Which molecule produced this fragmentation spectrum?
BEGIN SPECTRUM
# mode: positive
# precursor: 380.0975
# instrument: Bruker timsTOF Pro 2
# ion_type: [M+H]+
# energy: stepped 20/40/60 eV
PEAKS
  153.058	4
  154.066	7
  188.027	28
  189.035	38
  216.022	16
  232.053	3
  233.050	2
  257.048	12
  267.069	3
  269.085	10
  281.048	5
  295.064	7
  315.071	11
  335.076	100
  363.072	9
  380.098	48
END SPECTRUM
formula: C18H16ClF2N3O2
groups: amide; benzene ring; pyridine; aryl chloride
smiles: NC(=O)C1(NC(=O)c2cncc(-c3ccc(Cl)cc3)c2)CC(C(F)F)C1
